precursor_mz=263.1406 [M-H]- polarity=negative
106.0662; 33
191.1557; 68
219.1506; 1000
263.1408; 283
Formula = C14H20N2O3
Neutral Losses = CO2 (carbon dioxide) to 219.1506
Smiles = Cc1cc(C)nc(C(=O)NC(CC(C)C)C(=O)O)c1
Instrument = Bruker timsTOF Pro 2
Collision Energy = 20 eV
Ccs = 174.7
